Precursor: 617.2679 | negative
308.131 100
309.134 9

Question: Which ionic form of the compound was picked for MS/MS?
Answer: [2M-H]-
Question: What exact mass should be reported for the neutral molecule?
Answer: 309.1376
Question: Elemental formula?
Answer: C16H20FNO4
Question: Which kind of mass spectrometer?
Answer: Bruker timsTOF Pro 2
Question: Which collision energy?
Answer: 20 eV
Question: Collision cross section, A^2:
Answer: 237.8
